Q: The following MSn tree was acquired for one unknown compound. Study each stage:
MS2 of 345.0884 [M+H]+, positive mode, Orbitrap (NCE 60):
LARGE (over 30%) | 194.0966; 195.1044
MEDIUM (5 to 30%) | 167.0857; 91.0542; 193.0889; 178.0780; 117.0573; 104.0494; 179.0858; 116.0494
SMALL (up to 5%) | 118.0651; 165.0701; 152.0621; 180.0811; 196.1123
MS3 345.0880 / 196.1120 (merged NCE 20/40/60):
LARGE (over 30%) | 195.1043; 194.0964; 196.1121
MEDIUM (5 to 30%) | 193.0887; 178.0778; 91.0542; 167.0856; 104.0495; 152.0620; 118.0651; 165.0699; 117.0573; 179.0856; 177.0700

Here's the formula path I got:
C15H16F3N2O2S+, minus CH2F3NO2S gives C14H14N+
Q: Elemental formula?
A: C15H15F3N2O2S
Q: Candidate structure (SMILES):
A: NC(c1ccccc1)C(NS(=O)(=O)C(F)(F)F)c1ccccc1
